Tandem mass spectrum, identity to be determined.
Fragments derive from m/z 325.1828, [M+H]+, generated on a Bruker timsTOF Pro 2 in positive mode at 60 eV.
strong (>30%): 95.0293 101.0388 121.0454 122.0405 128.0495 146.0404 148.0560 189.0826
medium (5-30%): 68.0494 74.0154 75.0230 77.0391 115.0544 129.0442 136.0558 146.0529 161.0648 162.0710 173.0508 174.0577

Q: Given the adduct [M+H]+, what is the neutral mass? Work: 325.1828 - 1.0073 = 324.1755 Da.
Formula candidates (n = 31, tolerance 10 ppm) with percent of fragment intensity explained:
C19H21FN4 +1.5 ppm, 100%
C16H22F2N4O -2.0 ppm, 99%
C18H26ClFN2 -4.1 ppm, 72%
C16H25FN4S -8.9 ppm, 99%
Equal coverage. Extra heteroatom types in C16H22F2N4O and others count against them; C19H21FN4 stands (+1.5 ppm, RDBE 11).
Going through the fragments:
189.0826 C11H10FN2+, loss of C8H12N2
146.0404 C9H5FN+, loss of C10H17N3
101.0388 C8H5+, loss of C11H17FN4
95.0293 C6H4F+, loss of C13H18N4
75.0230 C6H3+, loss of C13H19FN4
Which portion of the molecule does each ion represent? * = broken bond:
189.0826 *Cc1cn(-c2cccc(F)c2)nc1C
95.0293 *c1cccc(F)c1
75.0230 *c1cccc(*)c1
The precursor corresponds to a C19H21FN4 species with structure Cc1nn(-c2cccc(F)c2)cc1CNC(C)Cc1ccncc1.
